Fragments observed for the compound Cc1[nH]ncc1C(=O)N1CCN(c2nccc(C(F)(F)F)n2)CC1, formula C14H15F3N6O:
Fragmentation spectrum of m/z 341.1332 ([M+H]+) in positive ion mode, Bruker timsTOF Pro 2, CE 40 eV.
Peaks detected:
FAINT (up to 5%): 216.0749 [C9H9F3N3+]
MODERATE (5 to 30%): 233.1010 [C9H12F3N4+]
INTENSE (over 30%): 109.0402 [C5H5N2O+],190.0591 [C7H7F3N3+]
CCS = 180.2
